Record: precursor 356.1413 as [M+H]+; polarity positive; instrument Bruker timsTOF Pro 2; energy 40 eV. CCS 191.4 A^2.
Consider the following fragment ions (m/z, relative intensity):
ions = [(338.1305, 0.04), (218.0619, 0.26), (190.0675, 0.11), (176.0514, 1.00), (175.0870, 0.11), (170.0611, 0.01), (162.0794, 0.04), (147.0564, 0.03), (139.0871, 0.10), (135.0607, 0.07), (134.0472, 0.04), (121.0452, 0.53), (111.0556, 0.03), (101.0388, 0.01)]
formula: C19H18FN3O3
smiles: o1c(-c2ccccc2F)cnc1CCC(=O)Nc1ccc(=O)n(CC)c1
